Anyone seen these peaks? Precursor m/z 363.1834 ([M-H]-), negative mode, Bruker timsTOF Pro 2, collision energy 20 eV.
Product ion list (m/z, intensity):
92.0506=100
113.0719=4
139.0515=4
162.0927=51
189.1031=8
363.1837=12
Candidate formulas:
C12H26FN8O2P (+1.8 ppm), C21H24N4O2 (+2.1 ppm), C16H25ClN8 (+4.4 ppm), C13H29ClN8S (-4.8 ppm), C15H28F4O5 (+9.3 ppm); 50 CHNOPSFCl formulas within 10 ppm
Which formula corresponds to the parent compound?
C21H24N4O2
Report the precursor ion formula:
C21H23N4O2-
Major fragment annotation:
189.1031 C11H13N2O-; 162.0927 C10H12NO-; 92.0506 C6H6N-
Detected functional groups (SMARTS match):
amide, secondary amine, benzene ring
SMILES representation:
CCc1ccc(-c2noc(CNC(C)(C)C(=O)Nc3ccccc3)n2)cc1
